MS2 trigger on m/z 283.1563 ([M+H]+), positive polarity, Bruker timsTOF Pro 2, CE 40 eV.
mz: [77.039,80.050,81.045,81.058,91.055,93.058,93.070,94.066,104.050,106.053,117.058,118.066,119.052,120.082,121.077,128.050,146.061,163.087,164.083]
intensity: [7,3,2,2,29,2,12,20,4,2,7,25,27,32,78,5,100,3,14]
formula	C16H18N4O
smiles	c12cn[nH]c1CCC(NC(=O)N1Cc3ccccc3C1)C2
